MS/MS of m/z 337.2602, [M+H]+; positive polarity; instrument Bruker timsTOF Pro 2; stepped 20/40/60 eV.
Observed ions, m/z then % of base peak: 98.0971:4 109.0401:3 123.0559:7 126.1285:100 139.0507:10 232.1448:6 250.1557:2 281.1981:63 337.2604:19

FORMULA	C18H32N4O2
GROUPS	ester, secondary amine, tertiary amine, piperidine, pyrazole
SMILES	CN1CCC(C)(CNCc2c(C(=O)OC(C)(C)C)cnn2C)CC1
